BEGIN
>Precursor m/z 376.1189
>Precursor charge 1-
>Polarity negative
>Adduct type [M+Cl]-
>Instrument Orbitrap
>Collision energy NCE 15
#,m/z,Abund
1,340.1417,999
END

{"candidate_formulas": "C17H19N5O3 (+2.1 ppm), C14H26ClF2N3S (-2.7 ppm), C13H27NO7S (-3.9 ppm); 20 CHNOPSFCl formulas within 5 ppm", "formula": "C17H19N5O3", "smiles": "CN1C(=O)CC(C(=O)Nc2cccc(C(N)=O)c2)C1c1ccnn1C"}
